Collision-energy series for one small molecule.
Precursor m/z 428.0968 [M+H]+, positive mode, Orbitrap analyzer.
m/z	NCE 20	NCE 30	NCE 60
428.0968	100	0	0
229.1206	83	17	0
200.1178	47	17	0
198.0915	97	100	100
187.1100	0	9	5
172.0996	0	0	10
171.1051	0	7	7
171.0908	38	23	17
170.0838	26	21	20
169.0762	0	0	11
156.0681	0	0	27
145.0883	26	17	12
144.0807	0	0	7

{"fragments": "200.1178 C12H14N3+; 171.0908 C11H11N2+; 170.0838 C11H10N2+; 169.0762 C11H9N2+; 156.0681 C10H8N2+; 145.0883 C10H11N+", "formula": "C21H22BrN3O2", "smiles": "Cc1cc(Br)cc(C)c1OCC(=O)NN=Cc1c(C)n(C)c2ccccc12"}
